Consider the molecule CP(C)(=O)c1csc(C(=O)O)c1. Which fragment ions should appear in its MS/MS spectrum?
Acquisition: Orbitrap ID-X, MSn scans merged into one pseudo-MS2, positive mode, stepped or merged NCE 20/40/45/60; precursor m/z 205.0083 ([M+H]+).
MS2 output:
205.0084 : 100.0 C7H10O3PS+,
95.0256 : 86.1,
110.9899 : 47.0 C5H3OS+,
46.9681 : 9.5,
64.9786 : 9.2,
47.0045 : 7.4 CH4P+,
48.9837 : 7.0,
82.9949 : 6.2 C4H3S+
